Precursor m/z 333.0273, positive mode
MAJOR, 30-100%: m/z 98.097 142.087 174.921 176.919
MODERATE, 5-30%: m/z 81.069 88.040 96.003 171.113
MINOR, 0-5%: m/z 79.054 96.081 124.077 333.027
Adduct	[M+H]+
Formula	C12H17BrN2O2S
Smiles	O=C(NCc1ccc(Br)s1)N1CCCC(O)CC1
Instrument	Bruker timsTOF Pro 2
Collision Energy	stepped 20/40/60 eV
Ccs	165.6
